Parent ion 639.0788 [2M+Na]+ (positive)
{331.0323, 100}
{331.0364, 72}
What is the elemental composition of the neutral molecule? C11H11F3N2O3S
Formula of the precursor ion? C22H22F6N4NaO6S2+
Rings/DBs: 6
Instrument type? Bruker timsTOF Pro 2
Energy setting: 20/40 eV combined
Collision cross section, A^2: 229.0
